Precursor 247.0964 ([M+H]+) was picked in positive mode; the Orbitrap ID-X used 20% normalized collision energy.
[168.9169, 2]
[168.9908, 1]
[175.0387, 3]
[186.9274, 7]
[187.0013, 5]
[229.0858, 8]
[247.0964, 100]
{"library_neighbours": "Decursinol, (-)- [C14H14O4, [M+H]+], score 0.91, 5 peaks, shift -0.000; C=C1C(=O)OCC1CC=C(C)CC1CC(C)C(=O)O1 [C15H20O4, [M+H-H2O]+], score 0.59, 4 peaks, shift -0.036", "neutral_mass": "246.0892", "formula": "C14H14O4", "class": "Phenylpropanoids and polyketides > Coumarins and derivatives > Furanocoumarins", "smiles": "CC(C)(O)C1Cc2cc3ccc(=O)oc3cc2O1", "name": "Nodakenetin"}
